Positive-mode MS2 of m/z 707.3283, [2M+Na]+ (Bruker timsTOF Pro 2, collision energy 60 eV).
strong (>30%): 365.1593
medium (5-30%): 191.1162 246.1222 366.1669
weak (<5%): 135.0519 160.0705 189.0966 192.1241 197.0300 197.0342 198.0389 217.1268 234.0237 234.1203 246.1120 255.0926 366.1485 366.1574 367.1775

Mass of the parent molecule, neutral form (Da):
342.1692
Empirical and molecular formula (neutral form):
C18H22N4O3
Can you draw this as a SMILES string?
O=C(NC1CCN(C(=O)NCc2noc3ccccc23)CC1)C1CC1
